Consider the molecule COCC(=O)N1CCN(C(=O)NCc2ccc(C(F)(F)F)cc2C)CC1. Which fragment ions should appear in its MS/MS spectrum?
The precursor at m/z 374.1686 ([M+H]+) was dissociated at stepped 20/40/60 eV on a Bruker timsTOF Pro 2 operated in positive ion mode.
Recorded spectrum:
70.066:2 87.093:4 99.092:14 113.072:3 116.071:13 125.072:31 127.087:3 133.046:8 153.051:2 153.067:2 157.098:3 159.113:100 173.058:40 185.093:18 354.163:5 374.169:14
CCS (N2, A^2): 173.7
